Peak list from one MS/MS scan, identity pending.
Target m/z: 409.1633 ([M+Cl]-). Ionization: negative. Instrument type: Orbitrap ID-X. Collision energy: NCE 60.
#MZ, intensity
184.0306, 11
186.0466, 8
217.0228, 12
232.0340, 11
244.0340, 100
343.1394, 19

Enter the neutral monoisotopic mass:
374.1940
Determine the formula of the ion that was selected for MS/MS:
C20H27ClFN4S-
Exercise: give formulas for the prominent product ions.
343.1394 C18H20FN4S-; 186.0466 C10H5FN3-
What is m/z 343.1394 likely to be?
C18H20FN4S-
The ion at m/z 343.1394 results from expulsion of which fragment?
C2H7Cl
What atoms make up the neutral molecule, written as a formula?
C20H27FN4S
Calc. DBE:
9
What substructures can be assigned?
tertiary amine, nitrile, thioether, benzene ring, pyridine, aryl fluoride
Compound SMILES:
CCN(CC)CCCC(C)Nc1c(C#N)c(SC)nc2ccc(F)cc12
